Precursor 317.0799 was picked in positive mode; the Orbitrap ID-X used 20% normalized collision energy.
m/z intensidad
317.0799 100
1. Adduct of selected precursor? [M+H]+
2. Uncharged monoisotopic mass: 316.0727
3. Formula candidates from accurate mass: C10H18F2N2O3S2 (-0.2 ppm), C15H13ClN4O2 (-0.3 ppm), C8H10ClFN10O (+4.6 ppm); 37 CHNOPSFCl formulas within 5 ppm
4. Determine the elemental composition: C15H13ClN4O2
